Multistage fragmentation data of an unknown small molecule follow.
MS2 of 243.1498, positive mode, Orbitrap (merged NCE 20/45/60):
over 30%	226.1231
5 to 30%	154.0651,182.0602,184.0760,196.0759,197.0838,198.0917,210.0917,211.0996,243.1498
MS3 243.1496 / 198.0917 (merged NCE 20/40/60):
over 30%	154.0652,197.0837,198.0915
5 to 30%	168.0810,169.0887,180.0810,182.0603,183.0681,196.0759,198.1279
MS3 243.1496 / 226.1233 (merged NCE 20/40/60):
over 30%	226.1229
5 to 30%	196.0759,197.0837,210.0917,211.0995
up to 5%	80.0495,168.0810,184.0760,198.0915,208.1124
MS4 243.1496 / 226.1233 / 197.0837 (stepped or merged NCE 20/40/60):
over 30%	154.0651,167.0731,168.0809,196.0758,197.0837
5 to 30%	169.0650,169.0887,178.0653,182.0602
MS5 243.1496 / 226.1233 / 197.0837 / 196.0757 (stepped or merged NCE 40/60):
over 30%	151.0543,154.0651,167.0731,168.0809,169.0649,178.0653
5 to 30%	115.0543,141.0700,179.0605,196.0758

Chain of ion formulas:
C15H19N2O+, minus C2H7N gives C13H12NO+
C15H19N2O+, minus H3N gives C15H16NO+, minus C2H5 gives C13H11NO+, minus H gives C13H10NO+
1. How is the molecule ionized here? [M+H]+
2. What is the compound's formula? C15H18N2O
3. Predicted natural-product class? Alkaloids; Pseudoalkaloids
4. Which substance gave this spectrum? Huperzine A
5. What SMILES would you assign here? CC=C1C2C=C(C)CC1(N)c1ccc(=O)[nH]c1C2
6. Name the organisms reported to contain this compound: Huperzia serrata, Phlegmariurus varius and others
